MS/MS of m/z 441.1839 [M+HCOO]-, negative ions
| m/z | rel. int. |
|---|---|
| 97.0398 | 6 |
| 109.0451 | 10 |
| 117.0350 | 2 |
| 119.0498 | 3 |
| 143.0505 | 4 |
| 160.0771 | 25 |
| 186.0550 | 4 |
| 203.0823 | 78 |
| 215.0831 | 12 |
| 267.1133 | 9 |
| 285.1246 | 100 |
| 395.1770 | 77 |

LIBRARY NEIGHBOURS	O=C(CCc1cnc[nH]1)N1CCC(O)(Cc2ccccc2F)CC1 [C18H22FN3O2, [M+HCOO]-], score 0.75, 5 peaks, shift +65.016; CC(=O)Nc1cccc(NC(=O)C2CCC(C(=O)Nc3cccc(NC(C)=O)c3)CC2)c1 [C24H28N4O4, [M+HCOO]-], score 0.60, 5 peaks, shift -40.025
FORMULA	C23H25FN2O3
SMILES	CC(NC(=O)N1CCC(O)(Cc2ccc(F)cc2)CC1)c1cc2ccccc2o1
NAME	N-[(1R)-1-(1-benzofuran-2-yl)ethyl]-4-[(4-fluorophenyl)methyl]-4-hydroxypiperidine-1-carboxamide
INSTRUMENT	Bruker timsTOF Pro 2
COLLISION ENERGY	stepped 20/40/60 eV
CCS	221.2
